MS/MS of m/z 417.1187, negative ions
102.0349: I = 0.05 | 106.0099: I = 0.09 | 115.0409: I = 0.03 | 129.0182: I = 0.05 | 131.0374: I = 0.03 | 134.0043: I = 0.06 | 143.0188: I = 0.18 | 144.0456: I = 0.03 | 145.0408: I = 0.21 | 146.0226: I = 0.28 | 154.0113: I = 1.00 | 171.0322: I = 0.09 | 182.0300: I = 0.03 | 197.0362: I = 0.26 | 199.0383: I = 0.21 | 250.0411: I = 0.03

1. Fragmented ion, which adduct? [M-H]-
2. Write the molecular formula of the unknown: C20H17F3N4O3
3. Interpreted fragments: 197.0362 C11H5N2O2-, 182.0300 C8H4F2N2O-, 154.0113 C7H2F2NO-, 146.0226 C6H3F3N-, 145.0408 C8H5N2O-, 134.0043 C7HFNO-, 106.0099 C6HFN-
4. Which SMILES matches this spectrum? CCCN(CC(=O)Nc1ccc(F)c(F)c1F)C(=O)c1n[nH]c(=O)c2ccccc12
5. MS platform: Bruker timsTOF Pro 2
6. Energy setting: 60 eV
7. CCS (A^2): 191.7
